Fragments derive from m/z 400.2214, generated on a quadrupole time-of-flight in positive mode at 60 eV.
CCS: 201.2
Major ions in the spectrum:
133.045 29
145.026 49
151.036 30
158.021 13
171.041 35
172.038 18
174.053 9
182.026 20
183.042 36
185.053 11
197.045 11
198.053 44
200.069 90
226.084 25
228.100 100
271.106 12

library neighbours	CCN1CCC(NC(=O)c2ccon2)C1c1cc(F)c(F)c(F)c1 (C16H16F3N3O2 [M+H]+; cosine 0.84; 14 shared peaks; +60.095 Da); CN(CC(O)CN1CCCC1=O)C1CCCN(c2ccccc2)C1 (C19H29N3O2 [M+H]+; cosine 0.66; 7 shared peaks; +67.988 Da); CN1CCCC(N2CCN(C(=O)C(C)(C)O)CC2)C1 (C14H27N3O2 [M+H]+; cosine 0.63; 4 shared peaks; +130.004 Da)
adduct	[M+H]+
neutral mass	399.2134
formula	C20H28F3N3O2
rdbe	7
groups	tertiary amine, urea, benzene ring, pyrrolidine, aryl fluoride
smiles	CCN1CCC(NC(=O)NCC2CCOC2(C)C)C1c1cc(F)c(F)c(F)c1
